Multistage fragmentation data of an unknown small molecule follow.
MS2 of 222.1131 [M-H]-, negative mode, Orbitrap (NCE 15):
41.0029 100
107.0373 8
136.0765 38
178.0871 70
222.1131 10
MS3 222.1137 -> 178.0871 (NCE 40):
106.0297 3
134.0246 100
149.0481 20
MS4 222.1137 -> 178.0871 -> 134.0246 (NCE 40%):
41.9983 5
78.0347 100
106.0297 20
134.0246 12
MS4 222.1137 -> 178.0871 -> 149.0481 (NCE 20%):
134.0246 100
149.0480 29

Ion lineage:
C12H16NO3- -(C2H4O)-> C10H12NO2- -(C3H8)-> C7H4NO2-
C12H16NO3- -(C2H4O)-> C10H12NO2- -(C2H5)-> C8H7NO2-
Suggest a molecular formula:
C12H17NO3
Chemical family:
Benzenoids > Benzene and substituted derivatives > Anilides
SMILES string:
OC(C)CC(=O)Nc1ccc(OCC)cc1
Compound:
Bucetin
